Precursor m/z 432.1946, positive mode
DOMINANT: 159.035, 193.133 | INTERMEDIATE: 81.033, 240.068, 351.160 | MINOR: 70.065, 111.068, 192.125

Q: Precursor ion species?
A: [M+H]+
Q: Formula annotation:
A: C22H29N3O4S
Q: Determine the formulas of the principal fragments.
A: 193.133 C11H17N2O+, 159.035 C6H9NO2S+, 81.033 C5H5O+
Q: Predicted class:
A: Ethers
Q: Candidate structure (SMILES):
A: O=C(C[S+]([O-])Cc1ccco1)NCC=CCOc1cc(CN2CCCCC2)ccn1
Q: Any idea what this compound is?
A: lafutidine
Q: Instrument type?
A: Orbitrap ID-X
Q: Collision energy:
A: NCE 30
